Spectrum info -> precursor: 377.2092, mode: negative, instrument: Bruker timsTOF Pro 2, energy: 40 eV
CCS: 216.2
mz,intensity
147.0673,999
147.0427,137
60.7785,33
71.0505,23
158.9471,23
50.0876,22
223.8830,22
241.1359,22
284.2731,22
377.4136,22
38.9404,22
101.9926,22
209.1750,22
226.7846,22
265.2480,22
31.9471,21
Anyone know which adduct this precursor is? [M-H]-. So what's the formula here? C21H26N6O. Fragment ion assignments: 147.0673 C7H7N4-. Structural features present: amide; pyridine; imidazole; pyrazole. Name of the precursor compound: 3-cyclohexyl-N-{3-methyl-1H-pyrazolo[3,4-b]pyridin-5-yl}-5H,6H,7H,8H-imidazo[1,5-a]pyridine-7-carboxamide. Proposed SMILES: Cc1n[nH]c2ncc(NC(=O)C3CCn4c(cnc4C4CCCCC4)C3)cc12.
